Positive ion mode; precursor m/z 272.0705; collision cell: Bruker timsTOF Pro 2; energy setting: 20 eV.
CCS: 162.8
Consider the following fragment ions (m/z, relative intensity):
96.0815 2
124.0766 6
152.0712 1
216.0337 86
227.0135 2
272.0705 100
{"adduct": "[M+H]+", "formula": "C10H13N3O4S", "smiles": "Cc1noc(-c2cc(S(=O)(=O)N(C)C)oc2C)n1"}
